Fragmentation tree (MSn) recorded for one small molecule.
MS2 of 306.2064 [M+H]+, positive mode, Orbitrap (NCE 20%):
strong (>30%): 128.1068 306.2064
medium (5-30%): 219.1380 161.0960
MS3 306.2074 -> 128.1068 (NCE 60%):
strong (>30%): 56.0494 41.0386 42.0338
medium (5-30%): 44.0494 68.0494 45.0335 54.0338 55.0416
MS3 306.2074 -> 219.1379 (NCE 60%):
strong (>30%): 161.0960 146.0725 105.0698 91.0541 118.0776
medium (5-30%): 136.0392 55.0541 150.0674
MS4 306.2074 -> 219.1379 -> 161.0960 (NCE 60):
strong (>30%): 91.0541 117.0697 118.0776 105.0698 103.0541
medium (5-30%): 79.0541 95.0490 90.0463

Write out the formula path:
C18H28NO3+ -(C11H14O2)-> C7H14NO+
C18H28NO3+ -(C4H9NO)-> C14H19O2+ -(C3H6O)-> C11H13O+
Formula: C18H27NO3
Smiles: CC(CN1CCOCC1)OC(=O)c1ccc(C(C)(C)C)cc1
